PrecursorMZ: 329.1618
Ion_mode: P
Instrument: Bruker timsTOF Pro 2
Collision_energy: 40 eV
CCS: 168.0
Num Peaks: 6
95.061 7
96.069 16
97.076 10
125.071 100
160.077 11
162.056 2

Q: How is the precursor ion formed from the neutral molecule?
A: [M+H]+
Q: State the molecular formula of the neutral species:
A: C17H20N4O3
Q: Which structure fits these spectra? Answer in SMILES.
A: CN1CC(C(=O)NC(CO)c2cnn(C)c2)c2ccccc2C1=O
